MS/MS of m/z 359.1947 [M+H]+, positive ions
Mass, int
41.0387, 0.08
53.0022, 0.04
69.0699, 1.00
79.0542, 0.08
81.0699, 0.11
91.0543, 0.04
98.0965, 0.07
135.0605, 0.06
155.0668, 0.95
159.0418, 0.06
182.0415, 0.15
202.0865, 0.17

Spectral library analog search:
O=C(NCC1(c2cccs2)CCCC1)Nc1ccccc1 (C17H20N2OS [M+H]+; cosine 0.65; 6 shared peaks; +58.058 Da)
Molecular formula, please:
C18H25F3N2O2
Formula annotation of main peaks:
159.0418 C8H6F3+, 155.0668 C9H9F2+, 135.0605 C9H8F+, 98.0965 C6H12N+, 81.0699 C6H9+, 79.0542 C6H7+, 69.0699 C5H9+, 41.0387 C3H5+
Functional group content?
alcohol, urea, benzene ring, trifluoromethyl
Elucidated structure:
CC(CCNC(=O)N1CC(C(C)(C)O)C1)c1cccc(C(F)(F)F)c1
Which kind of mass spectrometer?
Orbitrap ID-X
CE:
NCE 60%
